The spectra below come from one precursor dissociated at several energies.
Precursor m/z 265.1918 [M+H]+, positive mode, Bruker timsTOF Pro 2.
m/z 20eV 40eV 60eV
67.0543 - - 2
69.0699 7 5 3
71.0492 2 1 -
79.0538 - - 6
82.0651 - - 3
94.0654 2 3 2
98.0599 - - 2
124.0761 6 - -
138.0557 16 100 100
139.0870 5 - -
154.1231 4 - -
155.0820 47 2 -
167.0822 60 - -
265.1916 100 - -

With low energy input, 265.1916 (C15H25N2O2+) is the prominent product ion; with high energy input, 138.0557 (C7H8NO2+) is.
Fragments: 167.0822 C8H11N2O2+, 155.0820 C7H11N2O2+, 138.0557 C7H8NO2+
Formula: C15H24N2O2
Smiles: CCC1CCCCCN1C(=O)c1cc(C(C)C)on1
